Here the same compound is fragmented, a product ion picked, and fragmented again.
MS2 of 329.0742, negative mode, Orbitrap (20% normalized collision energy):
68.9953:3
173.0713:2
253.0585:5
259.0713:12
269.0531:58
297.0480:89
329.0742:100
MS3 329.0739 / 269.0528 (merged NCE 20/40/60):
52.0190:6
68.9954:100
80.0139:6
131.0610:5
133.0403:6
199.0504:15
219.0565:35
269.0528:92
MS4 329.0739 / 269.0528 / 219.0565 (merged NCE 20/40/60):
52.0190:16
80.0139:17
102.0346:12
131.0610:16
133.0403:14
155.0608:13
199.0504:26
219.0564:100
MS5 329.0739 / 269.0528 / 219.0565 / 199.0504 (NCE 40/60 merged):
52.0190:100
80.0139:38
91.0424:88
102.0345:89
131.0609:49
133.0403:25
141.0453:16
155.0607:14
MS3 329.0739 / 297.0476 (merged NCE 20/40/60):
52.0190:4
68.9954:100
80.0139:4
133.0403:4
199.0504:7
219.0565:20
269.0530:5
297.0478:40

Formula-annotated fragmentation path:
C14H12F3N2O4-, minus C2H4O2 gives C12H8F3N2O2-, minus CF2 gives C11H8FN2O2-, minus FH gives C11H7N2O2-
C14H12F3N2O4-, minus CH4O gives C13H8F3N2O3-
{"adduct": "[M-H]-", "formula": "C14H13F3N2O4", "class": "Pyrazoles", "smiles": "COC(=O)C(O)(c1c(C)[nH]n(-c2ccccc2)c1=O)C(F)(F)F"}
